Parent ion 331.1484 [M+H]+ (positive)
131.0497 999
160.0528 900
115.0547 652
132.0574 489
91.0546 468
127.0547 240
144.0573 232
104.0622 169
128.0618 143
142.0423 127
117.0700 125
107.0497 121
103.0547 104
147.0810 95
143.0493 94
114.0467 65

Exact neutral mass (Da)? 330.1402
Possible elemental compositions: C18H22N2O2S (+2.8 ppm), C12H24F2N2O4S (-4.1 ppm), C14H22N2O7 (-4.8 ppm); 59 CHNOPSFCl formulas within 10 ppm
Deduce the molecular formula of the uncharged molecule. C18H22N2O2S
Formula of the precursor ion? C18H23N2O2S+
Detected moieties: amide, methoxy, benzene ring, thiazole
Please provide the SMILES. O(C)c1ccccc1C1CC1C(=O)NCc1nc(C(C)C)cs1
MS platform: Bruker timsTOF Pro 2
CE: 60 eV
Collision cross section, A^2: 182.0
